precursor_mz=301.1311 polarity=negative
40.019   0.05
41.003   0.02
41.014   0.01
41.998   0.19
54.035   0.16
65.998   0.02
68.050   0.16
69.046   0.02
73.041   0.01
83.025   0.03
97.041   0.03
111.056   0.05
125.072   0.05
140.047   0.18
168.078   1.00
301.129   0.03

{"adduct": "[M-H]-", "neutral_mass": "302.1379", "candidate_formulas": "C7H20ClFN8O2 (+0.7 ppm), C15H18N4O3 (+1.6 ppm), C13H20F2N4S (+2.3 ppm); 16 CHNOPSFCl formulas within 5 ppm", "formula": "C15H18N4O3", "groups": "methoxy; benzene ring; pyrimidine", "name": "4-methoxybenzaldehyde ethyl(1-methyl-2,6-dioxo-1,2,3,6-tetrahydropyrimidin-4-yl)hydrazone", "smiles": "C(=NN(CC)c1cc(=O)n(C)c(=O)[nH]1)c1ccc(OC)cc1", "instrument": "Orbitrap ID-X, MSn scans merged into one pseudo-MS2", "collision_energy": "NCE 20/30/40/60 merged"}
